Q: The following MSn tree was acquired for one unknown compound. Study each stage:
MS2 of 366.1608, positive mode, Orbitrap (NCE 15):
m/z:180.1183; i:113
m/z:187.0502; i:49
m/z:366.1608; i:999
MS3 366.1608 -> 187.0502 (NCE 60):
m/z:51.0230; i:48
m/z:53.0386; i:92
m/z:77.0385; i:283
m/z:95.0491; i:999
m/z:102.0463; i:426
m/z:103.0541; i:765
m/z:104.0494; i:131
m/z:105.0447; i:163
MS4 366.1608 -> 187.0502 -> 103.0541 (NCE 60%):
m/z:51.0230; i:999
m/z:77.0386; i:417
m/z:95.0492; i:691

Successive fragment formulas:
C21H21FN3O2+ -(C11H14FN)-> C10H7N2O2+ -(C2N2O2)-> C8H7+
Which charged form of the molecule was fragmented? [M+H]+
Which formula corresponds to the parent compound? C21H20FN3O2
2D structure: O=C(Cc1n[nH]c(=O)c2ccccc12)N1CCCC1Cc1ccc(F)cc1
